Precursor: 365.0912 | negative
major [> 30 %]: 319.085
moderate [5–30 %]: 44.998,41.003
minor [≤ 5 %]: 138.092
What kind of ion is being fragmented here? [M+HCOO]-
State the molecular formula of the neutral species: C16H17ClN2O3
What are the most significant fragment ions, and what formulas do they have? 319.085 C16H16ClN2O3-; 41.003 C2HO-
Proposed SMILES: c1ccc(-c2cc(C(=O)NC3(C)CCOCC3)on2)cc1Cl
MS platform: Orbitrap ID-X
Which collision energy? NCE 20%
